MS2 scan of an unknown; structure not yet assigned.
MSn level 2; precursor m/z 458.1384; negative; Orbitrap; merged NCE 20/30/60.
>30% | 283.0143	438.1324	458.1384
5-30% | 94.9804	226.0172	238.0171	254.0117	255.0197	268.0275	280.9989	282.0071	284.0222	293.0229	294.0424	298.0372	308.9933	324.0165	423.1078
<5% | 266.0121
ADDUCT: [M-H]-
FORMULA: C22H23ClFN5O3
RDBE: 13
GROUPS: methoxy; tertiary amine; aniline nitrogen; carbamate; benzene ring; piperazine; pyrimidine
SMILES: COc1cc2ncnc(Nc3cccc(Cl)c3F)c2cc1OC(=O)N1CCN(C)CC1C
